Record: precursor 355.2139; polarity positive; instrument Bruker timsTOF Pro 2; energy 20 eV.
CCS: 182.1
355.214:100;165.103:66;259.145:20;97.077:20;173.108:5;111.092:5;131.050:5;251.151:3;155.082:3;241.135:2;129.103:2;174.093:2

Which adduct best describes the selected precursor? [M+H]+. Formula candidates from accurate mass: C16H34O6S (-2.8 ppm), C20H26N4O2 (+3.0 ppm), C17H27F5N2 (-8.0 ppm), C10H30N10S2 (-8.5 ppm); 38 CHNOPSFCl formulas within 10 ppm. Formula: C20H26N4O2. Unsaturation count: 10. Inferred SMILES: Cc1cc(C)n(C(C)CC(=O)N2CCNC(=O)CC2c2ccccc2)n1.
